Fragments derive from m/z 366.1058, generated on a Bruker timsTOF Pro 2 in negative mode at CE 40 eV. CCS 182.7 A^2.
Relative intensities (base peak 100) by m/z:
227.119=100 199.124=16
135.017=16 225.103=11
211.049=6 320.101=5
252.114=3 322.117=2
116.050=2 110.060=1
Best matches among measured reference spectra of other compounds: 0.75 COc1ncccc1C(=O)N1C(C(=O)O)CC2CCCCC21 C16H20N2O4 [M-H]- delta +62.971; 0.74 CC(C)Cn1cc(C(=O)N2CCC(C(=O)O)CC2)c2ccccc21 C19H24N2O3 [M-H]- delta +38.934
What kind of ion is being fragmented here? [M-H]-
Assigned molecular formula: C17H16F3N3O3
Proposed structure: O=C(O)C1CCCCN1C(=O)c1cccc(-n2ccc(C(F)(F)F)n2)c1
